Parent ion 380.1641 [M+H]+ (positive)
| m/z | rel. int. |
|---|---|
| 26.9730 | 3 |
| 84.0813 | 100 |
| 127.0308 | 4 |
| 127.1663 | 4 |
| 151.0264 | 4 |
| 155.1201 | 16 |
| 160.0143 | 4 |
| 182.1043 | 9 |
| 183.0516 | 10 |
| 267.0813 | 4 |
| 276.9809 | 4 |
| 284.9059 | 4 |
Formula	C18H25N3O4S
Smiles	CCS(=O)(=O)c1cccc(CNC(=O)NC2CCN(C3CCC3)C2=O)c1
Instrument	Bruker timsTOF Pro 2
Collision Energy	40 eV
Ccs	254.9
